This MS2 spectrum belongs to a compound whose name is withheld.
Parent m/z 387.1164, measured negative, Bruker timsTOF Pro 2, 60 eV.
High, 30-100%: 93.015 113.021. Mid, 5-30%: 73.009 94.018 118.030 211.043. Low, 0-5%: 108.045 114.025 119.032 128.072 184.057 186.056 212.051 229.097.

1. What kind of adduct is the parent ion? [M-H]-
2. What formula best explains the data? C20H18F2N2O4
3. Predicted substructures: carboxylic acid; amide; benzene ring; piperidine; aryl fluoride
4. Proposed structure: O=C(Nc1ccc(C(=O)N2CCC(C(=O)O)CC2)cc1)c1cc(F)ccc1F
